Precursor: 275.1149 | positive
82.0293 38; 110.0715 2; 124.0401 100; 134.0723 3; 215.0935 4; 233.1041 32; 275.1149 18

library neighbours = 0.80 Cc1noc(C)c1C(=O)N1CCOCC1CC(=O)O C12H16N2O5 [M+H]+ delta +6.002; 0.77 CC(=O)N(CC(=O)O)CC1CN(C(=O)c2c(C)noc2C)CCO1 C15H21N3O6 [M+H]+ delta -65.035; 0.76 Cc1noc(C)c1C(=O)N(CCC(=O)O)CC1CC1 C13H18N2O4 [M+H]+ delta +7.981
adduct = [M+H]+
candidate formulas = C10H15FN4O4 (-0.4 ppm), C13H14N4O3 (+3.8 ppm), C10H18N4O3S (-8.5 ppm), C10H20F2O4S (+9.4 ppm); 26 CHNOPSFCl formulas within 10 ppm
formula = C13H14N4O3
fragments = 233.1041 C11H13N4O2+, 124.0401 C6H6NO2+, 82.0293 C4H4NO+
smiles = CC(=O)Nc1cccnc1NC(=O)c1c(C)noc1C
instrument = Bruker timsTOF Pro 2
collision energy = 20/40/60 eV combined
